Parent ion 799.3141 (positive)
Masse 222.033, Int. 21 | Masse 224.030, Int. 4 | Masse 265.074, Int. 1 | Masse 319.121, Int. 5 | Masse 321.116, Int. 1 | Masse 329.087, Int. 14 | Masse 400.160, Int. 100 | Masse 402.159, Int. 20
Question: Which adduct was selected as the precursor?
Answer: [2M+H]+
Question: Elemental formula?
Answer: C19H24ClF2N3O2
Question: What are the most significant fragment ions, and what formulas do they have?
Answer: 400.160 C19H25ClF2N3O2+
Question: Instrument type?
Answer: Bruker timsTOF Pro 2
Question: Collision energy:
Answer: stepped 20/40/60 eV
Question: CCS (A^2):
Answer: 273.0
